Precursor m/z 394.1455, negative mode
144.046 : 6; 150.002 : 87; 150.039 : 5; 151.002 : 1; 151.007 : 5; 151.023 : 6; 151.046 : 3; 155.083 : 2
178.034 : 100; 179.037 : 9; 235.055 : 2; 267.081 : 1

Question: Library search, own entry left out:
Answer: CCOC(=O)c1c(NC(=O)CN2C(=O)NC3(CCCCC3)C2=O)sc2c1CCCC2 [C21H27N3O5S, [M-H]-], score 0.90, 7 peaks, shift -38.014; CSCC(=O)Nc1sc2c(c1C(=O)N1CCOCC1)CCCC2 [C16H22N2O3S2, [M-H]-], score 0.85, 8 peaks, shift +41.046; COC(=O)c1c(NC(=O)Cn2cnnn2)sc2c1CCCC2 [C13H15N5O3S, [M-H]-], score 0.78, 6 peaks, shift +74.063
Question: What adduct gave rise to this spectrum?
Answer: [M-H]-
Question: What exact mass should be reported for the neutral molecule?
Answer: 395.1515
Question: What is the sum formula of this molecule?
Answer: C18H25N3O5S
Question: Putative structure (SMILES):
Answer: COC(=O)c1c(NC(=O)CN2CCC(O)(C(N)=O)CC2)sc2c1CCCC2
Question: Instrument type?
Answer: Bruker timsTOF Pro 2
Question: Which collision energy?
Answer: 60 eV
Question: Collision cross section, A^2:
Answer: 193.7
